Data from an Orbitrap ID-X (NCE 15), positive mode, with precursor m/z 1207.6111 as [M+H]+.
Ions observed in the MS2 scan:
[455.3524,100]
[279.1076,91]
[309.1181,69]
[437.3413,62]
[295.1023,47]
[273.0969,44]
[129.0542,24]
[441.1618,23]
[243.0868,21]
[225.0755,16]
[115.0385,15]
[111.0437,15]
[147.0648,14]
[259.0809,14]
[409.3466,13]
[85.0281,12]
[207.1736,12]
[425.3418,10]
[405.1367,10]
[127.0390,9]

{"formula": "C58H94O26", "name": "Fulvotomentoside A", "smiles": "C1(C)(CO)C(OC2OCC(O)C(OC3OCC(O)C(O)C3O)C2OC2OC(C)C(O)C(O)C2O)CCC2(C)C1CCC1(C)C2CC=C2C3CC(C)(C)CCC3(C(=O)OC3OC(CO)C(OC4OC(CO)C(O)C(O)C4O)C(O)C3O)CCC21C"}
